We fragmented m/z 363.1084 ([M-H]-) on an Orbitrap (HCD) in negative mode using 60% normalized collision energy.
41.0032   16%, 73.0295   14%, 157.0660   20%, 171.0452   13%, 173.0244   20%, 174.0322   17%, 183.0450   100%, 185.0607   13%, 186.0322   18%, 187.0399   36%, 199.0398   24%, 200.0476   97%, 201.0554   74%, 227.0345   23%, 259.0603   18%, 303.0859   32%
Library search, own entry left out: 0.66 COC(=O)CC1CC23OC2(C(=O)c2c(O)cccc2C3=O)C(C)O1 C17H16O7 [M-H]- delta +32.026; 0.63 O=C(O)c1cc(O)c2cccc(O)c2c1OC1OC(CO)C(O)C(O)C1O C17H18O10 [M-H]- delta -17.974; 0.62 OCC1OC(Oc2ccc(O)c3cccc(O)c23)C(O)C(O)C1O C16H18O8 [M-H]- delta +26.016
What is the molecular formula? C18H20O8
Chemical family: Indanes / Indanones
2D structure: COC(=O)CC1CC2(C(=O)c3c(O)cccc3C2(O)C(=O)OC)C(C)O1
